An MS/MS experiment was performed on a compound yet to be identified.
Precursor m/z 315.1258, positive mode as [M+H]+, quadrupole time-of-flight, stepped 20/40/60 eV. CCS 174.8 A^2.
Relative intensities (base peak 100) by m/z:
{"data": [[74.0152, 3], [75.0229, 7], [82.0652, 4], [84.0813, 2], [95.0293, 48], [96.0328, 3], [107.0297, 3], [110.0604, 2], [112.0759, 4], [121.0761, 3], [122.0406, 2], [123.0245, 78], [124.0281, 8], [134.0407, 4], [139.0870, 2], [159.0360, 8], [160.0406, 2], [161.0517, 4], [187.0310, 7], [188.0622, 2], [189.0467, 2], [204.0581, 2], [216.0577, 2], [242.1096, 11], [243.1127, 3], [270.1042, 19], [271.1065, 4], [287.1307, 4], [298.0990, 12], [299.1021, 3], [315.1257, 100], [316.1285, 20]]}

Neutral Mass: 314.1179
Precursor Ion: C16H16FN4O2+
Fragments: 298.0990 C16H13FN3O2+; 270.1042 C15H13FN3O+; 95.0293 C6H4F+
Neutral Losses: H3N (ammonia) to 298.0990, CH3NO (formamide (or NH3 + CO)) to 270.1042
Formula: C16H15FN4O2
Rdbe: 11
Groups: amide; aniline nitrogen; nitrile; benzene ring; piperidine; aryl fluoride
Smiles: N#Cc1nc(-c2ccc(F)cc2)oc1N1CCC(C(N)=O)CC1
